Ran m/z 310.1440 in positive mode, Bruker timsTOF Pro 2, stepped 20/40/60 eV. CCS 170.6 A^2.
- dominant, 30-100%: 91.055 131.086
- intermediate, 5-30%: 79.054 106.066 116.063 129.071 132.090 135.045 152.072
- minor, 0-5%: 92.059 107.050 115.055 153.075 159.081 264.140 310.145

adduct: [M+H]+
neutral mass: 309.1365
fragments: 152.072 C8H10NO2+; 131.086 C10H11+; 91.055 C7H7+
formula: C19H19NO3
rdbe: 11
smiles: O=C(NC(C(=O)O)c1ccccc1)C1CCc2ccccc2C1
